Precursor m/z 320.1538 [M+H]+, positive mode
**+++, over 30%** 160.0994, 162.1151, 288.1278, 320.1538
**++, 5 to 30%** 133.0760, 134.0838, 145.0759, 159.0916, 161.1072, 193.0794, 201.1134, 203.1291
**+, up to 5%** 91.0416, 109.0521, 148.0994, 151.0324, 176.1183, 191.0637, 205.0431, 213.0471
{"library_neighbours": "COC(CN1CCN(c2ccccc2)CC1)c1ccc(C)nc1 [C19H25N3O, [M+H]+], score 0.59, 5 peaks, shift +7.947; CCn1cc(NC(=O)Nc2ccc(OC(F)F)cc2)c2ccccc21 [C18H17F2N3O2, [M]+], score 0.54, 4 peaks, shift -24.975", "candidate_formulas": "C15H21N5OS (-0.5 ppm), C14H23ClFN3O2 (+0.8 ppm), C17H22ClN3O (+4.3 ppm); 17 CHNOPSFCl formulas within 5 ppm", "formula": "C15H21N5OS", "precursor_ion": "C15H22N5OS+", "groups": "methoxy; pyridine; pyrrolidine", "smiles": "n1c(C(C)OC)nsc1NCc1ccnc(N2CCCC2)c1", "instrument": "Orbitrap ID-X, MSn scans merged into one pseudo-MS2", "collision_energy": "merged NCE 20/30/40/60"}
